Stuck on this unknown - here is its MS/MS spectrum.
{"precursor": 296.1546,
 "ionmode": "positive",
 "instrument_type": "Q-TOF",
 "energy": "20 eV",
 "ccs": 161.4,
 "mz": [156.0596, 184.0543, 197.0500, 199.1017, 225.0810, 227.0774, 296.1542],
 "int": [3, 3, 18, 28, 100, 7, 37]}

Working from [M+H]+: M = 296.1546 - 1.0073 = 295.1473 Da.
My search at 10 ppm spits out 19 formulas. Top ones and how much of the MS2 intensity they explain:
C13H21N5OS +2.2 ppm, 96%
C11H26N3O2PS -3.4 ppm, 94%
C12H23ClFN3O2 +3.5 ppm, 96%
C11H23FN3O3P +4.1 ppm, 96%
C10H19F2N5O3 +5.9 ppm, 96%
The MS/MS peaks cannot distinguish C13H21N5OS from C10H19F2N5O3. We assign C13H21N5OS (+2.2 ppm error, RDBE 6).
Product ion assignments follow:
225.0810 C9H13N4OS+, loss of C4H9N
199.1017 C8H15N4S+, loss of C5H7NO
197.0500 C7H9N4OS+, loss of C6H13N
156.0596 C6H10N3S+, loss of C7H12N2O
Candidate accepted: Cc1nsc(N2CCCN(C(=O)NC3CC3C)CC2)n1, C13H21N5OS.
